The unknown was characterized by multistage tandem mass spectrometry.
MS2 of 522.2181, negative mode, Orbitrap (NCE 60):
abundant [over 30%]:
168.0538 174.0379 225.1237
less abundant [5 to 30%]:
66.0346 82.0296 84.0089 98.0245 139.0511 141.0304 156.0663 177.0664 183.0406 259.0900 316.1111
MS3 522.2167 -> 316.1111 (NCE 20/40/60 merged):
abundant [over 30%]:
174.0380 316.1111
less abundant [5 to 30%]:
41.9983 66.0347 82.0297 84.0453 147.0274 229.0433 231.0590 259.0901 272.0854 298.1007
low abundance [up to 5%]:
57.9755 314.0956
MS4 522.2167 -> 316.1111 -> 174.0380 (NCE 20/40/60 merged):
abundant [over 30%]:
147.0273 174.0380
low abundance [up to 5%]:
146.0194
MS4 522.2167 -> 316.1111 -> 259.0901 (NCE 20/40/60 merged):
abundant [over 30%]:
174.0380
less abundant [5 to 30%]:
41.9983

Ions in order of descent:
C27H32N5O4S- -(C11H14N2O2)-> C16H18N3O2S- -(C6H10N2O2)-> C10H8NS-
C27H32N5O4S- -(C11H14N2O2)-> C16H18N3O2S- -(C2H3NO)-> C14H15N2OS-
- What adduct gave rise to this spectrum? [M-H]-
- So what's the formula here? C27H33N5O4S
- Which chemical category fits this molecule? Organic acids and derivatives > Carboxylic acids and derivatives > Amino acids, peptides, and analogues
- Candidate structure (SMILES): Cc1ncsc1-c1ccc(CNC(=O)C2CC(O)CN2C(=O)C(NC(=O)C2(C#N)CC2)C(C)(C)C)cc1
